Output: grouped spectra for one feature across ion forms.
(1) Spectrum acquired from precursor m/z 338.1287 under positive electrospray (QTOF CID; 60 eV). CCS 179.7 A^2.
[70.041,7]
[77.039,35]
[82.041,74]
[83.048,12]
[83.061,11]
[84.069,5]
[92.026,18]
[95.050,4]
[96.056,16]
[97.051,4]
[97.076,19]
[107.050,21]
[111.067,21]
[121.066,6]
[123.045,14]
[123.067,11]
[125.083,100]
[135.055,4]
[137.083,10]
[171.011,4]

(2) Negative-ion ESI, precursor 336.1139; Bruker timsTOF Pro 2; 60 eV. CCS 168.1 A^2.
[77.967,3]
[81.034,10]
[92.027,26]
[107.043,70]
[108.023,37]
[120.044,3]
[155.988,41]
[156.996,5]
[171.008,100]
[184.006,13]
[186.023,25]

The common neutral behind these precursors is 337.1214 from 338.1287 as [M+H]+, 337.1212 from 336.1139 as [M-H]-.
formula	C14H19N5O3S
fragments	from the [M-H]- precursor, 186.023 C7H8NO3S-; 184.006 C7H6NO3S-; 156.996 C6H5O3S-; 92.027 C4H2N3-; 77.967 NO2S-
smiles	COc1ccc(S(=O)(=O)N2CCN(Cc3nc[nH]n3)CC2)cc1
